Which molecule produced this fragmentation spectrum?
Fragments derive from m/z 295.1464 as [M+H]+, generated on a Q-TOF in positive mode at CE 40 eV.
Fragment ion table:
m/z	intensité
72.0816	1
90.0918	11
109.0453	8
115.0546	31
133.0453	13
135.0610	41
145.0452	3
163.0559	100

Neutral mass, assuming [M+H]+: 295.1464 - 1.0073 = 294.1391 Da.
Taking C15H19FN2O3 from the 28 candidates at 10 ppm (+3.9 ppm error, RDBE 7).
Can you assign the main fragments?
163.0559 C10H8FO+, loss of C5H12N2O2
135.0610 C9H8F+, loss of C6H12N2O3
133.0453 C9H6F+, loss of C6H14N2O3
115.0546 C9H7+, loss of C6H13FN2O3
90.0918 C4H12NO+, loss of C11H8FNO2
Rough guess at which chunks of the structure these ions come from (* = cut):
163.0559 *C(C)c1cc2cccc(F)c2o1
90.0918 *NC(CC)CO
We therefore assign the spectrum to CCC(CO)NC(=O)NC(C)c1cc2cccc(F)c2o1, a compound of formula C15H19FN2O3.
